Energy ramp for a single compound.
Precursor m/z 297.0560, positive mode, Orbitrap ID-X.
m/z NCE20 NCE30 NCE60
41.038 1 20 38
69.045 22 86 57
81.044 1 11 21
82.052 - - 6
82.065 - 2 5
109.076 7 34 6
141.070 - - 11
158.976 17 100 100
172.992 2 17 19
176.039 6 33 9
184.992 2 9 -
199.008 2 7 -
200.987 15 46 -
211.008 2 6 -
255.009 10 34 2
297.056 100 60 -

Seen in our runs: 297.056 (C14H15Cl2N2O+) tops the low-energy scan, 158.976 (C7H5Cl2+) tops the high-energy scan.
1. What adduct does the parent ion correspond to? [M+H]+
2. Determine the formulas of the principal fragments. 255.009 C11H9Cl2N2O+, 200.987 C9H7Cl2O+, 176.039 C11H9Cl+, 172.992 C8H7Cl2+, 158.976 C7H5Cl2+, 109.076 C6H9N2+, 81.044 C4H5N2+, 69.045 C3H5N2+
3. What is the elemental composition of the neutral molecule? C14H14Cl2N2O
4. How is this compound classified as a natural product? Alkaloids / Histidine alkaloids
5. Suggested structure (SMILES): C=CCOC(Cn1ccnc1)c1ccc(Cl)cc1Cl
6. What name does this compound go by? Enilconazole
